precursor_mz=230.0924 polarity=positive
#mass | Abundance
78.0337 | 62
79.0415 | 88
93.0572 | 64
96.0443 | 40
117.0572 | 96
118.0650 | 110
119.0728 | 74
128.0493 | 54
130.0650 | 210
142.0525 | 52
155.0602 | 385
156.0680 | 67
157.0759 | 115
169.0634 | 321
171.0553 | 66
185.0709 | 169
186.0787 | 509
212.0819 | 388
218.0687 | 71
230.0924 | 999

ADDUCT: [M+H]+
CANDIDATE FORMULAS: C12H11N3O2 (0.0 ppm), C9H15ClF3N (+2.7 ppm), C7H12ClN7 (+3.7 ppm), C7H14F3N3S (-4.1 ppm), C6H17Cl2N5 (-4.3 ppm)
FORMULA: C12H11N3O2
FRAGMENTS: 212.0819 C12H10N3O+; 186.0787 C11H10N2O+; 155.0602 C10H7N2+
NP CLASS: Alkaloids > Nicotinic acid alkaloids
SMILES: COc1cc(C=NO)nc(-c2ccccn2)c1
NAME: (E)-4-Methoxy(2,2'-bipyridine)-6-carboxaldehyde oxime
MAIN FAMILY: Streptomycetaceae
INSTRUMENT: Orbitrap ID-X, MSn scans merged into one pseudo-MS2
COLLISION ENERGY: NCE 20/40/45/60 merged
